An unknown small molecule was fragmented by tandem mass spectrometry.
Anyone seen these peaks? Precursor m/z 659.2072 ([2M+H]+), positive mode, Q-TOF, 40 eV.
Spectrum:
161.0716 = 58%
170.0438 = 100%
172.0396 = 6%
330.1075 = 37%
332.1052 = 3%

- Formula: C17H16FN3OS
- Annotated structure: CSc1ccc(NCc2nnc(Cc3ccccc3)o2)cc1F
- What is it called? N-[(5-benzyl-1,3,4-oxadiazol-2-yl)methyl]-3-fluoro-4-(methylsulfanyl)aniline
